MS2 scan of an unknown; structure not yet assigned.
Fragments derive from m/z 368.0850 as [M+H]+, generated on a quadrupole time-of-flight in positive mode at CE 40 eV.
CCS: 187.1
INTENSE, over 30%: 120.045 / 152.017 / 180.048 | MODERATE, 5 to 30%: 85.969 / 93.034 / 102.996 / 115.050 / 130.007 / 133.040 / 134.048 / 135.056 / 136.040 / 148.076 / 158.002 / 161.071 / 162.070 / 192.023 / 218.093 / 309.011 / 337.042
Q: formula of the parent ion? C14H18N5O3S2+
Top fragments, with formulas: 337.042 C13H13N4O3S2+, 309.011 C11H9N4O3S2+, 120.045 C7H6NO+, 102.996 C2H3N2OS+, 85.969 C2NOS+
Fragment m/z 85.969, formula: C2NOS+
Characteristic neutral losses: CH5N (methylamine) to 337.042
Determine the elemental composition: C14H17N5O3S2
Total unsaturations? 9
Which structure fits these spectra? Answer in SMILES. O=C(CSc1nnc(Nc2ccccc2OCC)s1)NC(=O)NC
